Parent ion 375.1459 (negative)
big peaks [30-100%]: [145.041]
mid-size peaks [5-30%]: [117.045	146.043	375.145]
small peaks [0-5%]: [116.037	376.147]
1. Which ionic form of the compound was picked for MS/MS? [M-H]-
2. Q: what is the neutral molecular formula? C21H20N4O3
3. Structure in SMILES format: C1CC(=O)N(c2cccc(C(C)NC(=O)c3n[nH]c4ccccc4c3=O)c2)C1
4. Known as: 4-oxo-N-{1-[3-(2-oxopyrrolidin-1-yl)phenyl]ethyl}-1,4-dihydrocinnoline-3-carboxamide
5. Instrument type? Bruker timsTOF Pro 2
6. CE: 40 eV
7. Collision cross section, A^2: 205.2
